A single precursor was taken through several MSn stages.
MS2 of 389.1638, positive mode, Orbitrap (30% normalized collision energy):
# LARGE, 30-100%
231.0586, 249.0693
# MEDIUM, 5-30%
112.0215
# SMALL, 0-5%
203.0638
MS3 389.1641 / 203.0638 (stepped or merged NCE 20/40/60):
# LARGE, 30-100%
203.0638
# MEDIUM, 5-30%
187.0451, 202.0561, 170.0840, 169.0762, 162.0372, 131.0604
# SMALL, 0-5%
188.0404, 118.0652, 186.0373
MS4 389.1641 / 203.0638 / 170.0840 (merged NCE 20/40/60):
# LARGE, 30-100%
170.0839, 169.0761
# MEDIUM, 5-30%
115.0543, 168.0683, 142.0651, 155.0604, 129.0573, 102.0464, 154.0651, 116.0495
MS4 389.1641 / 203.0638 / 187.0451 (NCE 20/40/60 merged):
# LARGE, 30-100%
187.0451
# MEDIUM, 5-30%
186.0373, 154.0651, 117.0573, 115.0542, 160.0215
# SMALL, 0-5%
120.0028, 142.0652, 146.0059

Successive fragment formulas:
C19H25N4O3S+, minus C8H14N2O3 gives C11H11N2S+, minus HS gives C11H10N2+
C19H25N4O3S+, minus C8H14N2O3 gives C11H11N2S+, minus H2N gives C11H9NS+
1. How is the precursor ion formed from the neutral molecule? [M+H]+
2. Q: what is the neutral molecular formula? C19H24N4O3S
3. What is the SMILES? COCC(=O)N1CCN(C(=O)c2cccc(NCc3nc(C)cs3)c2)CC1
